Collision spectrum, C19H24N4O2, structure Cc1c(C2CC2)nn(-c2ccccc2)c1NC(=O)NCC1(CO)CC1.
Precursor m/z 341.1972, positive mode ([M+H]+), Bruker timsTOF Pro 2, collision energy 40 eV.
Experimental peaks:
118.066 6
130.066 15
132.071 10
173.095 9
197.106 7
212.082 9 C12H10N3O+
214.134 85 C13H16N3+
240.114 100 C14H14N3O+
CCS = 186.2
